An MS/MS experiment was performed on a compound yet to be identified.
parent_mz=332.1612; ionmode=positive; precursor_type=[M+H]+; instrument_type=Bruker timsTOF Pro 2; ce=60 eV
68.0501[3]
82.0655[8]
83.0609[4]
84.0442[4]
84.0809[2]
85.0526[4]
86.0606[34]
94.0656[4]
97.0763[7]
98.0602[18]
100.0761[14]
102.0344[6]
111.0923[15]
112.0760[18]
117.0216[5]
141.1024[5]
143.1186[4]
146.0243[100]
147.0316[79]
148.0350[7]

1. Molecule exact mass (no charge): 331.1532
2. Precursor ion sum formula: C17H22N3O4+
3. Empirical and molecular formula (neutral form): C17H21N3O4
4. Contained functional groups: amide; methoxy; tertiary amine; nitrile; benzene ring; piperazine; morpholine
5. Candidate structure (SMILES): C1COCC2CN(C(=O)COc3ccc(C#N)cc3OC)CCN12
